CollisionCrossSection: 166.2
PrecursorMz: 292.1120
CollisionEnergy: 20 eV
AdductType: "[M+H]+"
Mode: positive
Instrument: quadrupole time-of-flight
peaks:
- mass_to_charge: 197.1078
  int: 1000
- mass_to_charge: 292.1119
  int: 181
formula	C14H17N3O2S
fragments	197.1078 C13H13N2+
smiles	CS(=O)(=O)NCc1nn(-c2ccccc2)c2c1CCC2
